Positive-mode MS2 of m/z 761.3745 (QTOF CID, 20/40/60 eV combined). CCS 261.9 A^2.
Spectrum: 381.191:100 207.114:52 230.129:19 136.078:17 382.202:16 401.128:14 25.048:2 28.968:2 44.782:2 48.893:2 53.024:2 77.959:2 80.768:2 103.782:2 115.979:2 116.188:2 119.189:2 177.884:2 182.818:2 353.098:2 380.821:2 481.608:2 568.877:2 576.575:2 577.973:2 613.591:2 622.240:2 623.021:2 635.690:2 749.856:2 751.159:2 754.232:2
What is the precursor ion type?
[2M+H]+
Q: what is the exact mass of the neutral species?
380.1848
Suggest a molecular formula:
C21H24N4O3
Major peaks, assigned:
381.191 C21H25N4O3+; 230.129 C13H16N3O+; 207.114 C11H15N2O2+
Functional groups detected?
amide; methoxy; tertiary amine; benzene ring
What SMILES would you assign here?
CCc1ccc(-c2noc(CN(C)CC(=O)Nc3cccc(OC)c3)n2)cc1
